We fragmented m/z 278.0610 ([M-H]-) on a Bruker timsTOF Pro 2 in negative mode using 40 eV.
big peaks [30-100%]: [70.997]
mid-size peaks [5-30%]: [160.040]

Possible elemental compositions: C12H13N3O3S (+1.8 ppm), C7H14ClN7OS (+4.9 ppm), C12H10FN3O4 (+9.8 ppm); 39 CHNOPSFCl formulas within 10 ppm. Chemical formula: C12H13N3O3S. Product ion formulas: 160.040 C9H6NO2-. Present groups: amide, methoxy, benzene ring. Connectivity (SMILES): c1c(OC)ccc(OC)c1NC(=O)c1snnc1C.
